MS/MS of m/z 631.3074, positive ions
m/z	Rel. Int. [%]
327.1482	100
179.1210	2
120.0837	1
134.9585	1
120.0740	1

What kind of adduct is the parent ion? [2M+Na]+. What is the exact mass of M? 304.1587. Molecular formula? C17H21FN2O2. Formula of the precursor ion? C34H42F2N4NaO4+. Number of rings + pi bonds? 8. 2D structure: NC(=O)CN(C(=O)C1CC1c1ccc(F)cc1)C1CCCC1. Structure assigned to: 2-{N-cyclopentyl-1-[2-(4-fluorophenyl)cyclopropyl]formamido}acetamide. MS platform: Bruker timsTOF Pro 2. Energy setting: 60 eV. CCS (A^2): 255.3.
